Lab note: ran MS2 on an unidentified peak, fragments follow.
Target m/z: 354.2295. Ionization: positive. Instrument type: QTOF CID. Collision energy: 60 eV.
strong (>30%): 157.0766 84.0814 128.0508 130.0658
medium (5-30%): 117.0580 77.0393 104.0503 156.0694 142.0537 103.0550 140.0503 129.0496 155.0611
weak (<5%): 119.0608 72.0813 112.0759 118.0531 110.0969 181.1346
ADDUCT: [M+H]+
NEUTRAL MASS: 353.2216
FORMULA: C20H27N5O
RDBE: 10
NAME: N-[(1-phenyl-1H-pyrazol-4-yl)methyl]-2-[(pyrrolidin-1-yl)methyl]pyrrolidine-1-carboxamide
SMILES: O=C(NCc1cnn(-c2ccccc2)c1)N1CCCC1CN1CCCC1
